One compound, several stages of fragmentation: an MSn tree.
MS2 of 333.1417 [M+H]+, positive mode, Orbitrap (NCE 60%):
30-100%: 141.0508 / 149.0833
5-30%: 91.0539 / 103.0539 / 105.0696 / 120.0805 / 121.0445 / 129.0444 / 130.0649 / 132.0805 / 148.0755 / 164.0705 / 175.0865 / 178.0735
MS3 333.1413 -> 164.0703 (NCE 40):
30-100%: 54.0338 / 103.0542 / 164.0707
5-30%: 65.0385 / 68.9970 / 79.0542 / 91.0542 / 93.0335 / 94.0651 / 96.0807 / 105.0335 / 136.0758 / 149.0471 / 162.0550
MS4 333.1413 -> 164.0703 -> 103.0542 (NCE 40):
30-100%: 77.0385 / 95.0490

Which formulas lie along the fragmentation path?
C18H19F2N2O2+ -(C9H9F2N)-> C9H10NO2+ -(CH3NO2)-> C8H7+
FORMULA	C18H18F2N2O2
SMILES	O=C(NCCc1cccc(F)c1F)c1cc(=O)[nH]c2c1CCCC2
